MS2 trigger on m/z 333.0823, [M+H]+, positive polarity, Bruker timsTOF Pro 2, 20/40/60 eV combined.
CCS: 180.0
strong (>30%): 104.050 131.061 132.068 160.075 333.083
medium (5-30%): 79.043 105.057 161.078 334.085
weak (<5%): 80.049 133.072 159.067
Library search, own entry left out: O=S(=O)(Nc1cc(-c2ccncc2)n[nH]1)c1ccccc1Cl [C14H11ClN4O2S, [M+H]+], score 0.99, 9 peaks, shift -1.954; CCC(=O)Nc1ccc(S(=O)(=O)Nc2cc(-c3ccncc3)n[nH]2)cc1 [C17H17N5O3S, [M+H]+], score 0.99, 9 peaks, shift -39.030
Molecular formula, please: C15H13FN4O2S
Formula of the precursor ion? C15H14FN4O2S+
Structural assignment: Cc1cccc(F)c1S(=O)(=O)Nc1cc(-c2ccncc2)n[nH]1
